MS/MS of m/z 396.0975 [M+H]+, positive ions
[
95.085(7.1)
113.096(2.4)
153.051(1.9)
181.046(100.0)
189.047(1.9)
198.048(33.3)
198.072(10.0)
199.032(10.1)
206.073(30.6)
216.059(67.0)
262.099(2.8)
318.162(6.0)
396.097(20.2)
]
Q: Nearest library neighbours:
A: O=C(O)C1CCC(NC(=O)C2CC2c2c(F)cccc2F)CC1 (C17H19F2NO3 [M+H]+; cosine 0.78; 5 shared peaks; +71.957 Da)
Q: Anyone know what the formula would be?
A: C20H17ClF3NO2
Q: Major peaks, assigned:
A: 216.059 C10H12ClFNO+, 206.073 C12H13ClN+, 199.032 C10H9ClFO+, 198.072 C10H10F2NO+, 198.048 C10H10ClFN+, 181.046 C10H7F2O+
Q: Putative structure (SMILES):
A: O=C(NC1CCOC1c1ccc(Cl)c(F)c1)C1CC1c1c(F)cccc1F
Q: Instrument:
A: Orbitrap ID-X
Q: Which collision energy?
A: 20% (normalized)
